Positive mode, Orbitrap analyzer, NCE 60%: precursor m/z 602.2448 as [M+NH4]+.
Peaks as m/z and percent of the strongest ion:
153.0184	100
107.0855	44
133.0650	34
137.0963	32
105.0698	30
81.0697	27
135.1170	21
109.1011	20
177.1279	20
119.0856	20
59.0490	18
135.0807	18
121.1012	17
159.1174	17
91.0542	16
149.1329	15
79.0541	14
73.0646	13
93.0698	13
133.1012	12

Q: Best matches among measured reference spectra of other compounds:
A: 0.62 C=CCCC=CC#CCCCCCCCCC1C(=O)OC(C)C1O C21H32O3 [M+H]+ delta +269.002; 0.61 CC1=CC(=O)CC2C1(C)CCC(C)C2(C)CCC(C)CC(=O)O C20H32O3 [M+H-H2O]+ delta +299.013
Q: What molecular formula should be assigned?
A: C27H36O14
Q: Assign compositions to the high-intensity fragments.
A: 153.0184 C7H5O4+, 133.0650 C9H9O+, 107.0855 C8H11+
Q: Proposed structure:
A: CC(C)(O)C=C1C(=O)C(C)(C)C(=O)C(C)(C)C1(O)OC1OC(COC(=O)c2cc(O)c(O)c(O)c2)C(O)C(O)C1O
